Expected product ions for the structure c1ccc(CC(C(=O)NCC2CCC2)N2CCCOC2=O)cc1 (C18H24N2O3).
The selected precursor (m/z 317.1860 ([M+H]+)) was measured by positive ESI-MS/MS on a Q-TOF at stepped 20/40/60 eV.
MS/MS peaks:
[77.039, 4] <C6H5+>,[79.054, 4] <C6H7+>,[91.054, 15] <C7H7+>,[103.055, 6] <C8H7+>,[105.070, 27] <C8H9+>,[115.055, 2] <C9H7+>,[117.058, 4] <C8H7N+>,[118.066, 12] <C8H8N+>,[128.063, 7] <C10H8+>,[130.066, 11] <C9H8N+>,[131.075, 6] <C9H9N+>,[132.081, 7] <C9H10N+>,[144.082, 3] <C10H10N+>,[160.113, 39] <C11H14N+>,[204.103, 100] <C12H14NO2+>,[232.098, 27] <C13H14NO3+>.
CCS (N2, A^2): 174.7
